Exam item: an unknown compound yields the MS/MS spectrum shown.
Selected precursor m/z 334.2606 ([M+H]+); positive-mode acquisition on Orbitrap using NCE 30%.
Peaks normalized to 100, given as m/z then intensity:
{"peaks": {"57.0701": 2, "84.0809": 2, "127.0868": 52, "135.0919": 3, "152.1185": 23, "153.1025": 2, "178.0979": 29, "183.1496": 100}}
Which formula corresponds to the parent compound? C18H31N5O. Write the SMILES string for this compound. n1c(CNC(=O)NC2CCN(C(C)(C)C)CC2)cccc1N(C)C.
